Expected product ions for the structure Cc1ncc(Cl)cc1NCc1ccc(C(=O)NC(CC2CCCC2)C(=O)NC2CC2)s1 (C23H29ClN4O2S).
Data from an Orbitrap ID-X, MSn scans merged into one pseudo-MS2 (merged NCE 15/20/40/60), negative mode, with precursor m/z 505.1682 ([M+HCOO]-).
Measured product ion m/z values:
<pre>
41.998: 29 [CNO-]
108.082: 5 [C7H10N-]
138.043: 20
141.022: 40 [C6H6ClN2-]
221.129: 100 [C12H17N2O2-]
237.026: 8 [C11H10ClN2S-]
305.133: 9 [C16H21N2O2S-]
459.163: 26 [C23H28ClN4O2S-]
</pre>
